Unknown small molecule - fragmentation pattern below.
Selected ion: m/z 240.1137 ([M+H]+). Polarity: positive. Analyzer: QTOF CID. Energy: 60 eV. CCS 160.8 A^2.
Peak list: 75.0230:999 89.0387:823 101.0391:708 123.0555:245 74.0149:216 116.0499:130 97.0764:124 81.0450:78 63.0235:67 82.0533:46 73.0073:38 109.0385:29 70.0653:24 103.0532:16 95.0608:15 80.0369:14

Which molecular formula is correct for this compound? C14H13N3O. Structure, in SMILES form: C#Cc1cccc(NC(=O)c2cc(C)nn2C)c1.
